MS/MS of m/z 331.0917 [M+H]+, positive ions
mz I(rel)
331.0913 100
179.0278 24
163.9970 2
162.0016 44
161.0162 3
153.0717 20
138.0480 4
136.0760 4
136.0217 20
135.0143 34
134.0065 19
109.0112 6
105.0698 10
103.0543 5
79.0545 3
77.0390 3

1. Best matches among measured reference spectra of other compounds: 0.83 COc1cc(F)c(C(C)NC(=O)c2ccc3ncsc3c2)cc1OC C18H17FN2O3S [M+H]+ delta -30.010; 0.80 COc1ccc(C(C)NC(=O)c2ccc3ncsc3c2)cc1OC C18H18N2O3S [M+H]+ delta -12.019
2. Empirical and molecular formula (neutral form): C17H15FN2O2S
3. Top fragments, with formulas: 179.0278 C8H7N2OS+, 153.0717 C9H10FO+, 138.0480 C8H7FO+, 136.0760 C8H10NO+, 136.0217 C7H6NS+, 135.0143 C7H5NS+, 105.0698 C8H9+, 103.0543 C8H7+
4. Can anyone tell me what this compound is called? N-[2-fluoro-1-(3-methoxyphenyl)ethyl]-1,3-benzothiazole-6-carboxamide
5. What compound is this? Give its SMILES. C(=O)(NC(CF)c1cccc(OC)c1)c1ccc2ncsc2c1
6. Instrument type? Bruker timsTOF Pro 2
7. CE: stepped 20/40/60 eV
8. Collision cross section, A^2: 188.5
